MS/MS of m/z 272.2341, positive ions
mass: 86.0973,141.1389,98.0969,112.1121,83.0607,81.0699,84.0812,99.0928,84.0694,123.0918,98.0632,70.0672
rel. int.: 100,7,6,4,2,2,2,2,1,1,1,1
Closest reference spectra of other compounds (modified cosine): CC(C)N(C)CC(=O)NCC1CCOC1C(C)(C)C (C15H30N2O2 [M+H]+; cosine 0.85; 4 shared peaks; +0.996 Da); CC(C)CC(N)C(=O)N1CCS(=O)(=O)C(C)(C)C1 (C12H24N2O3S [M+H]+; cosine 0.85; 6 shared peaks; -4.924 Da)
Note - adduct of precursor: [M+H]+
Formula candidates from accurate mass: C14H29N3O2 (+3.1 ppm)
What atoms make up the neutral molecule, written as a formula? C14H29N3O2
Product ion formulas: 141.1389 C8H17N2+; 98.0969 C6H12N+; 86.0973 C5H12N+
Can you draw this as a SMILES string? CC(C)N(C)CC(=O)N1CCN(CC(C)(C)O)CC1
State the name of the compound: 1-[4-(2-hydroxy-2-methylpropyl)piperazin-1-yl]-2-[methyl(propan-2-yl)amino]ethan-1-one
Instrument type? Bruker timsTOF Pro 2
Collision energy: 60 eV
CCS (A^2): 173.4
